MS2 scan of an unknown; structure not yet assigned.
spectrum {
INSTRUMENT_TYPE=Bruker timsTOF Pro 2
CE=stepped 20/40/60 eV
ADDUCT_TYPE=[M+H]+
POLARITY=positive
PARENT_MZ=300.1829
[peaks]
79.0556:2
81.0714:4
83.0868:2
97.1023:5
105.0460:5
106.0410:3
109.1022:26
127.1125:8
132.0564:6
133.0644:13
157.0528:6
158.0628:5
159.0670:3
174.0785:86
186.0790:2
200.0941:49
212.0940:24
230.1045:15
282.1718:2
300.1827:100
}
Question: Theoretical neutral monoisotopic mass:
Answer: 299.1746
Question: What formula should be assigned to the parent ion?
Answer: C16H22N5O+
Question: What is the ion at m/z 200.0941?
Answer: C10H10N5+
Question: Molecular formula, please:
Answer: C16H21N5O
Question: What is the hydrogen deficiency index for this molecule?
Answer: 9
Question: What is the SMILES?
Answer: CC(C)C1CC(Nc2nccc(-c3cnccn3)n2)CCO1
